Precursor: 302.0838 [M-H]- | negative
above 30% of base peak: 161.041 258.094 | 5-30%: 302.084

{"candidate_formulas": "C16H14FNO4 (+1.3 ppm), C8H18FN3O6S (+3.4 ppm), C6H16Cl2FN9 (+6.9 ppm), C8H19ClFN5O2S (-7.0 ppm); 52 CHNOPSFCl formulas within 10 ppm", "formula": "C16H14FNO4", "fragments": "258.094 C15H13FNO2-, 161.041 C10H6FO-", "neutral_losses": "CO2 (carbon dioxide) to 258.094", "smiles": "O=C(O)C1CCCN1C(=O)c1ccc(-c2ccccc2F)o1", "name": "1-[5-(2-fluorophenyl)furan-2-carbonyl]pyrrolidine-2-carboxylic acid", "instrument": "Bruker timsTOF Pro 2", "collision_energy": "20 eV", "ccs": "169.1"}
